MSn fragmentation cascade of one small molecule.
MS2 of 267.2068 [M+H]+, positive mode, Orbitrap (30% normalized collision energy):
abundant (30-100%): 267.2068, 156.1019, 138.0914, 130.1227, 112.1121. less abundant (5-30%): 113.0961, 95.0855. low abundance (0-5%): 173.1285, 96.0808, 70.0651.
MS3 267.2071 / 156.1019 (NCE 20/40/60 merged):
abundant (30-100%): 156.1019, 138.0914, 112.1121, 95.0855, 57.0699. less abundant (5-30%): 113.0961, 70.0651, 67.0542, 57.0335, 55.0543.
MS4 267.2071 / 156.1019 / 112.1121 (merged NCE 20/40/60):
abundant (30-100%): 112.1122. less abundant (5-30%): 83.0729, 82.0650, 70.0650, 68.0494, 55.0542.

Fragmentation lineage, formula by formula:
C15H27N2O2+, minus C7H13N gives C8H14NO2+, minus CO2 gives C7H14N+
1. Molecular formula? C15H26N2O2
2. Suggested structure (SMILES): CC1(C)CN(C(=O)NCC2=CCCCC2)CCC1O
